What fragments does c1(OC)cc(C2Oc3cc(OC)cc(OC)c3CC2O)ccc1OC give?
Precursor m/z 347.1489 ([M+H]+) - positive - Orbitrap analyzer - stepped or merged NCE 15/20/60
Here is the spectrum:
79.054:54 91.054:50 94.041:24 95.049:22 107.049:44 108.057:55 109.065:225 135.044:32 137.060:107 139.075:37 147.044:77 151.075:304 155.070:65 162.067:159 167.070:999 193.086:398 347.149:92
